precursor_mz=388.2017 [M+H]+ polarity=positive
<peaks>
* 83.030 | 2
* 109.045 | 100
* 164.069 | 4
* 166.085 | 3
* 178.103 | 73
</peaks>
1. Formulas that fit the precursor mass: C19H25F4N3O (+2.7 ppm), C11H30ClN9O2S (+3.2 ppm), C19H31FNO4P (-7.9 ppm), C15H28F3N3O5 (-9.5 ppm); 70 CHNOPSFCl formulas within 10 ppm
2. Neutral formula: C19H25F4N3O
3. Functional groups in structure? amide; tertiary amine; benzene ring; piperidine; pyrrolidine; trifluoromethyl; aryl fluoride
4. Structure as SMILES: N(C(=O)C1CCCN1Cc1ccc(F)cc1)C1CCN(CC(F)(F)F)CC1
5. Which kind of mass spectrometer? Bruker timsTOF Pro 2
6. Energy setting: 40 eV
7. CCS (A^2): 186.8
